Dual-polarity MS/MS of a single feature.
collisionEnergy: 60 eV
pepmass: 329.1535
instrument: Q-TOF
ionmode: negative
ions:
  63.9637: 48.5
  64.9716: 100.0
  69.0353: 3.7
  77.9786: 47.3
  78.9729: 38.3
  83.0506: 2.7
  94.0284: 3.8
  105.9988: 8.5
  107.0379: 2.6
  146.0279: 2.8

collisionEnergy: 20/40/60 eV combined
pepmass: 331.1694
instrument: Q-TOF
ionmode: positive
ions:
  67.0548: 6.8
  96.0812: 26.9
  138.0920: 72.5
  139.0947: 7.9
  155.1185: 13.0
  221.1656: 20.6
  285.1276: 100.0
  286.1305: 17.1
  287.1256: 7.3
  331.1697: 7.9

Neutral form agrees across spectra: 330.1608 from 329.1535 as [M-H]-; 330.1621 from 331.1694 as [M+H]+.
1. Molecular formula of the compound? C15H26N2O4S
2. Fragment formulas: from the [M+H]+ precursor, 285.1276 C13H21N2O3S+; 155.1185 C8H15N2O+; 138.0920 C8H12NO+; 96.0812 C6H10N+; 67.0548 C5H7+
3. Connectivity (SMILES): CCOC1(CS(=O)(=O)NC(C)Cc2c(C)noc2C)CCC1
